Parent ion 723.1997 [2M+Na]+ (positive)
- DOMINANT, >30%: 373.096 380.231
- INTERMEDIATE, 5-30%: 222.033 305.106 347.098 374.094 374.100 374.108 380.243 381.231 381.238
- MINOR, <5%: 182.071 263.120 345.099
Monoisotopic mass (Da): 350.1049. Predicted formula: C15H18N4O4S. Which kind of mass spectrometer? Bruker timsTOF Pro 2. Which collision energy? 60 eV. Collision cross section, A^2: 269.5.
